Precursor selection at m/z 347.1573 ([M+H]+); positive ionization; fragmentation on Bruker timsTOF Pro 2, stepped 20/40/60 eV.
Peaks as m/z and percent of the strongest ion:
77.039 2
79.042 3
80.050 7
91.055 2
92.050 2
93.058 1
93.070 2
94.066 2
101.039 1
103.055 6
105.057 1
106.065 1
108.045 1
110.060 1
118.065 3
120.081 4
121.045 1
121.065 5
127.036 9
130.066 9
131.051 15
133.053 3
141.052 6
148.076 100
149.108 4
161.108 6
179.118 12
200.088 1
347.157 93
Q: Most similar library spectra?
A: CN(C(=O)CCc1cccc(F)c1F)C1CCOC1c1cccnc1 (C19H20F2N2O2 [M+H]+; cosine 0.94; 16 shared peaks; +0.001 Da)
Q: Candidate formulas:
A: C10H22F3N6O2P (+1.8 ppm), C19H20F2N2O2 (+2.1 ppm), C15H27N2O3PS (+5.8 ppm), C18H22N2O5 (-8.2 ppm); 67 CHNOPSFCl formulas within 10 ppm
Q: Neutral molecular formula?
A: C19H20F2N2O2
Q: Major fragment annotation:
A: 179.118 C10H15N2O+; 161.108 C10H13N2+; 148.076 C9H10NO+; 141.052 C8H7F2+; 130.066 C9H8N+; 127.036 C7H5F2+; 103.055 C8H7+; 80.050 C5H6N+
Q: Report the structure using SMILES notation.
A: Fc1cc(F)ccc1CCC(=O)N(C)C1CCOC1c1cccnc1
